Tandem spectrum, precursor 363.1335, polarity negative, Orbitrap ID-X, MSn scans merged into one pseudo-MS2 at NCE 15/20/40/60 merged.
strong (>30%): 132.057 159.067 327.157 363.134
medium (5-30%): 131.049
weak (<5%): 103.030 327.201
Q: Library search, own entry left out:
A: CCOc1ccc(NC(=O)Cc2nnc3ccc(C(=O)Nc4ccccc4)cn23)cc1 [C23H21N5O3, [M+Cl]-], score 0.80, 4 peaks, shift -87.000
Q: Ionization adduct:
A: [M+Cl]-
Q: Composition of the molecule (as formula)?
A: C16H20N6O2
Q: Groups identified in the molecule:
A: lactam; urea; pyridine; pyrazole
Q: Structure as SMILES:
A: CN1CC(CCNC(=O)Nc2cnn(-c3ccncc3)c2)CC1=O
